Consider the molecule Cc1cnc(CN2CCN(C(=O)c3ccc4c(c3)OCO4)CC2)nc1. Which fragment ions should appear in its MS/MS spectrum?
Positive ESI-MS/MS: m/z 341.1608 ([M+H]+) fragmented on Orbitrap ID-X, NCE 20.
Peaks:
149.0235   100, 150.1028   13, 191.1294   9, 192.0658   14, 298.1195   4, 341.1613   96
